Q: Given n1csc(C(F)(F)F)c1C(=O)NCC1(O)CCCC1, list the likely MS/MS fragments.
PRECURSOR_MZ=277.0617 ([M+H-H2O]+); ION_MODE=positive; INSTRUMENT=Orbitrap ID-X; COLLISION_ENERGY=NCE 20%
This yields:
# ProductMz | Intensity
79.0541 | 4
81.0697 | 100
176.9927 | 12
196.9988 | 88
197.9830 | 9
208.9989 | 6
277.0615 | 17
